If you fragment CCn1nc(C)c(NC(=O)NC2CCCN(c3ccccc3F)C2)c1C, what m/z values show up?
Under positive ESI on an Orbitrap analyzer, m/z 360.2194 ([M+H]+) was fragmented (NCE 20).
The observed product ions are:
s (>30%)	166.098, 178.103, 195.129, 360.219
m (5-30%)	221.109
w (<5%)	140.118
